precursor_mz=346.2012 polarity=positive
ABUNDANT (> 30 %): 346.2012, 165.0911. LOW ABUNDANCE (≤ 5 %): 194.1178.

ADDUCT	[M+H]+
NEUTRAL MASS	345.1940
FORMULA	C20H27NO4
CLASS	Methoxybenzenes
SMILES	COc1ccc(CCNCC(O)COc2cccc(C)c2)cc1OC
NAME	Bevantolol
INSTRUMENT	Orbitrap ID-X
COLLISION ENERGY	NCE 20
